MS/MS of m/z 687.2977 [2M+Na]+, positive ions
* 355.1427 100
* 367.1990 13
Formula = C18H21FN2O3
Fragments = 355.1427 C18H21FN2NaO3+
Instrument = Bruker timsTOF Pro 2
Collision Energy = 60 eV
Ccs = 254.9
